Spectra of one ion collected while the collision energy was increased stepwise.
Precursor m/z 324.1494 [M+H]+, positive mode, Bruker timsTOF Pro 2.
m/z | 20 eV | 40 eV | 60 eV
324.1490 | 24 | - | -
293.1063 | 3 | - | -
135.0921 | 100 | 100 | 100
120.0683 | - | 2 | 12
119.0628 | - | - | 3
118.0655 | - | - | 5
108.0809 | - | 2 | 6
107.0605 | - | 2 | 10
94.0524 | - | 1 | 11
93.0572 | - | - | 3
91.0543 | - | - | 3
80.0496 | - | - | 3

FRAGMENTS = 135.0921 C8H11N2+; 120.0683 C7H8N2+; 107.0605 C6H7N2+; 94.0524 C5H6N2+
FORMULA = C14H21N5O2S
SMILES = Cc1nc(S(=O)(=O)N(C)Cc2cn3c(n2)CCCC3)cn1C
NAME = N-({5H,6H,7H,8H-imidazo[1,2-a]pyridin-2-yl}methyl)-N,1,2-trimethyl-1H-imidazole-4-sulfonamide
